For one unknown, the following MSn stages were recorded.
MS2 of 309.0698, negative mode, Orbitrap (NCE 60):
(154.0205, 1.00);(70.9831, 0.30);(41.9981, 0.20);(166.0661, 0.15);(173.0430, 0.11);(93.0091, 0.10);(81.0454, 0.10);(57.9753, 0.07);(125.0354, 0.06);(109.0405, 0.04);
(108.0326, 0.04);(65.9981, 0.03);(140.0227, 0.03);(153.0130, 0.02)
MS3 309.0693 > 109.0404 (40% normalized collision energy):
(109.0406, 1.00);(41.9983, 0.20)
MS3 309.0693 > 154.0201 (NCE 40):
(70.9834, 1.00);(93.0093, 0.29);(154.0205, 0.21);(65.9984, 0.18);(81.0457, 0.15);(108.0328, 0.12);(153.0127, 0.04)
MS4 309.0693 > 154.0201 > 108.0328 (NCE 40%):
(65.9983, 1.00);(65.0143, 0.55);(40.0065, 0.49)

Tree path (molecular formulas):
C17H13N2O2S- -(C12H8OS)-> C5H5N2O-
C17H13N2O2S- -(C11H7O)-> C6H6N2OS- -(CH2S)-> C5H4N2O-
Q: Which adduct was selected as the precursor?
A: [M-H]-
Q: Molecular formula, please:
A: C17H14N2O2S
Q: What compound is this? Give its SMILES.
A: Cc1cc(=O)nc(SCC(=O)c2cccc3ccccc23)[nH]1
